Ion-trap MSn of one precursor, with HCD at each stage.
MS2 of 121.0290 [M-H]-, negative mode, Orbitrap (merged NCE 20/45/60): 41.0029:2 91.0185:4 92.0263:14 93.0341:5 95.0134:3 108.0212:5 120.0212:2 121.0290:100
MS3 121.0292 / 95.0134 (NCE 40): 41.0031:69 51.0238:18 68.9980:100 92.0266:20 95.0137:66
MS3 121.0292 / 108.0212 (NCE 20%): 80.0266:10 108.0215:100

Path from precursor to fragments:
C7H5O2-, minus C2H2 gives C5H3O2-
C7H5O2-, minus CH gives C6H4O2-
Q: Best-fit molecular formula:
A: C7H6O2
Q: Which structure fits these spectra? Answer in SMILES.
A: O=Cc1ccc(O)cc1
Q: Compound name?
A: 4-hydroxybenzaldehyde
Q: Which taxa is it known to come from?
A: Gastrodia elata, Vanilla planifolia, Zanthoxylum ailanthoides and others
